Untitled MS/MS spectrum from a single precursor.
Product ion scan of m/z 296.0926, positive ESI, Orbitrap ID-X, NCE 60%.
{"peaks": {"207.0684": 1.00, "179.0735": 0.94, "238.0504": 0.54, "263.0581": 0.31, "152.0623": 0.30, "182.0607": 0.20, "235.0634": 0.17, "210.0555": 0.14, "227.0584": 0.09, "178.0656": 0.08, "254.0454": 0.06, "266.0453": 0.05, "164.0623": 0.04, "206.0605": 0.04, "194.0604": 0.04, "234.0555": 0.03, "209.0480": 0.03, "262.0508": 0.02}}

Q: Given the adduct [M+H]+, what is the neutral mass? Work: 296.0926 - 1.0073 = 295.0853 Da.
5 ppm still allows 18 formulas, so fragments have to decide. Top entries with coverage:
C9H15ClFN5O3 +2.0 ppm, 39%
C8H15FN5O4P +2.6 ppm, 73%
C17H13NO4 +2.9 ppm, 99%
C9H14F5NO4 +3.5 ppm, 61%
C15H15F2NOS +3.7 ppm, 62%
Fragment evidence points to C17H13NO4; deviation +2.9 ppm, 12 rings plus double bonds.
Identify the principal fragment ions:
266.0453 C15H8NO4+, loss of C2H6
263.0581 C16H9NO3+, loss of CH5O
238.0504 C14H8NO3+, loss of C3H6O
235.0634 C15H9NO2+, loss of C2H5O2
207.0684 C14H9NO+, loss of C3H5O3
206.0605 C14H8NO+, loss of C3H6O3
Fragment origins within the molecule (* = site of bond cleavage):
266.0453 *Oc1c(O*)c(O)c2c3c(cc4ccccc42)NC(=O)c13
235.0634 *c1c(*)c(O)c2c3c(cc4ccccc42)NC(=O)c13
Here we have Piperolactam D, C17H13NO4, whose SMILES is COc1c(OC)c(O)c2c3c(cc4ccccc42)NC(=O)c13.
NP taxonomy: Alkaloids; Tyrosine alkaloids
